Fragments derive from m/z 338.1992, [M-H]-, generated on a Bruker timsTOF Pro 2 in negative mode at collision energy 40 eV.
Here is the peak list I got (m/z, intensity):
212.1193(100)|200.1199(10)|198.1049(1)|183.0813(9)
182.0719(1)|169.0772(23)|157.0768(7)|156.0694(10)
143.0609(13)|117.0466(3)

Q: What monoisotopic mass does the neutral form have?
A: 339.2059
Q: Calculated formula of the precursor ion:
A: C19H24N5O-
Q: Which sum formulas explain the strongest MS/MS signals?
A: 212.1193 C13H14N3-, 200.1199 C12H14N3-, 169.0772 C11H9N2-, 157.0768 C10H9N2-, 156.0694 C10H8N2-, 143.0609 C9H7N2-, 117.0466 C7H5N2-
Q: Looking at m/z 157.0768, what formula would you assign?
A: C10H9N2-
Q: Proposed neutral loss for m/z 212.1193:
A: C6H10N2O
Q: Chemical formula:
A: C19H25N5O
Q: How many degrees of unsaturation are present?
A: 10
Q: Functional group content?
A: tertiary amine; benzene ring; piperidine; imidazole
Q: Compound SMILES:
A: CCCCc1noc(CN2CCC(c3nc4ccccc4[nH]3)CC2)n1
